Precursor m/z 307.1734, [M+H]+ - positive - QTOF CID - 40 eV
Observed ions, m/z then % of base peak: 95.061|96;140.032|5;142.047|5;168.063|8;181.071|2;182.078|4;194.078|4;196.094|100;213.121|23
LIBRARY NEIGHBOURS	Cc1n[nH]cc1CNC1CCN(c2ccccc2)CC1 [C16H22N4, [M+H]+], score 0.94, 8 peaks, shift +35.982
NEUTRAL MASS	306.1656
CANDIDATE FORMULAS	C15H27FO3S (-1.2 ppm), C16H20F2N4 (+1.7 ppm), C11H23FN6OS (+7.6 ppm); 18 CHNOPSFCl formulas within 10 ppm
FORMULA	C16H20F2N4
FRAGMENTS	213.121 C11H15F2N2+; 196.094 C11H12F2N+; 168.063 C9H8F2N+; 140.032 C7H4F2N+; 95.061 C5H7N2+
SMILES	Cc1n[nH]cc1CNCC1CCN(c2ccc(F)c(F)c2)C1
